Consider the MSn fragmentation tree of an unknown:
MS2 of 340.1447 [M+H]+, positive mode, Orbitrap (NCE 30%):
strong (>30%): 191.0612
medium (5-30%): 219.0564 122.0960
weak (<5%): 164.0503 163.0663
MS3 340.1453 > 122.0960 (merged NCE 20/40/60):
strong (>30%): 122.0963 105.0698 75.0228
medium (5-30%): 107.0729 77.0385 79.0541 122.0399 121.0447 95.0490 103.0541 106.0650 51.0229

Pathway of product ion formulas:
C19H19FN3O2+ -(C11H7FN2O2)-> C8H12N+
{"formula": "C19H18FN3O2", "smiles": "Cc1ccc(C)c(NC(=O)Cn2[nH]c(-c3ccc(F)cc3)cc2=O)c1", "name": "N-(2,5-DIMETHYLPHENYL)-2-[3-(4-FLUOROPHENYL)-5-OXO-2,5-DIHYDRO-1H-PYRAZOL-1-YL]ACETAMIDE"}
